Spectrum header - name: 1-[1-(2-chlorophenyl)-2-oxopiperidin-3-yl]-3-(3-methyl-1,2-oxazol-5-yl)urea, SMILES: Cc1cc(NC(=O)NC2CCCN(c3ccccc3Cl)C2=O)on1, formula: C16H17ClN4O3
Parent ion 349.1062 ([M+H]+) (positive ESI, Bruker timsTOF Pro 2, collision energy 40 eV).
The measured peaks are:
[70.065]=33 C4H8N+
[82.029]=6 C4H4NO+
[99.056]=7 C4H7N2O+
[125.035]=34 C5H5N2O2+
[138.012]=7 C7H5ClN+
[140.026]=7 C7H7ClN+
[180.058]=100 C10H11ClN+
[207.069]=22 C11H12ClN2+
[251.058]=18 C12H12ClN2O2+
